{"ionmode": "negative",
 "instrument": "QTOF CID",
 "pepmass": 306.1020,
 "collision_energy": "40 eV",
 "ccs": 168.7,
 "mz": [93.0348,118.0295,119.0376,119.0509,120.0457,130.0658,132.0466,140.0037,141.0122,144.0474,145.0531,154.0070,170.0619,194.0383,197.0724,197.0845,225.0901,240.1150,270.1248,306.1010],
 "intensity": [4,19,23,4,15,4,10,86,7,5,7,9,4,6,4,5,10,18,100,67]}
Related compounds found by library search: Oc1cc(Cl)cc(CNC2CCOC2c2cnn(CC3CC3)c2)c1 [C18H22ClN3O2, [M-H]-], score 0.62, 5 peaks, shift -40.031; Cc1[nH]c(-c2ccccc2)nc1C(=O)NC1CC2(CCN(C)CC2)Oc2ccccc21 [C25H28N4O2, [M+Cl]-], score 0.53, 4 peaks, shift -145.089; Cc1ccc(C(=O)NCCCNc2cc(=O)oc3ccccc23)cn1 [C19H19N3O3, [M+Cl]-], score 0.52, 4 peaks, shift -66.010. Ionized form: [M-H]-. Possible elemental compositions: C10H21ClF3N3S (-1.3 ppm), C15H18ClN3O2 (+1.7 ppm), C14H18N3O3P (+2.3 ppm), C7H16F3N5O5 (-3.5 ppm), C9H20ClF2N3O4 (-5.7 ppm); 41 CHNOPSFCl formulas within 10 ppm. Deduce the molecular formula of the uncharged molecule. C15H18ClN3O2. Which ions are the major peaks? 270.1248 C15H16N3O2-; 240.1150 C14H14N3O-; 194.0383 C10H9ClNO-; 154.0070 C7H5ClNO-; 141.0122 C7H6ClO-; 132.0466 C8H6NO-; 120.0457 C7H6NO-; 118.0295 C7H4NO-. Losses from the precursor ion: ClH (hydrogen chloride) to 270.1248. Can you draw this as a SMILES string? Cn1cc(C2OCCC2NCc2cc(O)cc(Cl)c2)cn1.
